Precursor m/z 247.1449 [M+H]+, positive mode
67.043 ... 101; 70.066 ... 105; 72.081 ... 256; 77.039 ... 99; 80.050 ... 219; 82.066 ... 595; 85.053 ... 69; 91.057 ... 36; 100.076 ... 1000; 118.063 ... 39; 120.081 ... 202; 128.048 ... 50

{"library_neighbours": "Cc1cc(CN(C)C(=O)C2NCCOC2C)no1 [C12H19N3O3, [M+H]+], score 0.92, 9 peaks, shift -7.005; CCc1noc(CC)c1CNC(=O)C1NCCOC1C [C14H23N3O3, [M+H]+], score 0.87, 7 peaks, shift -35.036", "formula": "C14H18N2O2", "smiles": "CC1OCCNC1C(=O)N1CCc2ccccc21", "name": "1-[(2R,3S)-2-methylmorpholine-3-carbonyl]-2,3-dihydro-1H-indole", "instrument": "Bruker timsTOF Pro 2", "collision_energy": "60 eV", "ccs": "157.8"}
